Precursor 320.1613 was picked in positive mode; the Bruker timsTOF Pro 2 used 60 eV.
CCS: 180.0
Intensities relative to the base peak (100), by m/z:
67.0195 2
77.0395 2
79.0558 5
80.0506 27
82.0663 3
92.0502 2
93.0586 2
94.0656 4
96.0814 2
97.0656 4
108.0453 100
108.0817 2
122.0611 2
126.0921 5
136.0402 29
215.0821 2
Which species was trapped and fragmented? [M+H]+. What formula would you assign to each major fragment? 136.0402 C7H6NO2+; 126.0921 C7H12NO+; 108.0453 C6H6NO+; 97.0656 C6H9O+; 94.0656 C6H8N+; 82.0663 C5H8N+; 80.0506 C5H6N+; 79.0558 C6H7+. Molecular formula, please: C16H21N3O4. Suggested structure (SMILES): O1CCC2(C(=O)NC)CN(C(=O)c3cc(C)nc(O)c3)CC2C1. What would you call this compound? (3aR,7aR)-2-(2-hydroxy-6-methylpyridine-4-carbonyl)-N-methyl-octahydropyrano[3,4-c]pyrrole-7a-carboxamide.
